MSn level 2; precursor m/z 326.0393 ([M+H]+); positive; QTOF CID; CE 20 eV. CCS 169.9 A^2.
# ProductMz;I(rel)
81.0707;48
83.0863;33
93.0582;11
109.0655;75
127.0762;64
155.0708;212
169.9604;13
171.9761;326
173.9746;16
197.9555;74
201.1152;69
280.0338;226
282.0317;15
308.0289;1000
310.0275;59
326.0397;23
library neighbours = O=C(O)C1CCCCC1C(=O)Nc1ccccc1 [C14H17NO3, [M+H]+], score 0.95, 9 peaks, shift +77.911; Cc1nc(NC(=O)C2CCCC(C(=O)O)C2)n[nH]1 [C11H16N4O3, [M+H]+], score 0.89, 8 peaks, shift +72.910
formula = C14H16BrNO3
fragments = 308.0289 C14H15BrNO2+; 280.0338 C13H15BrNO+; 171.9761 C6H7BrN+; 155.0708 C8H11O3+; 109.0655 C7H9O+
groups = carboxylic acid; amide; benzene ring; aryl bromide
smiles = C1CCCC(C(=O)Nc2ccc(Br)cc2)C1C(=O)O
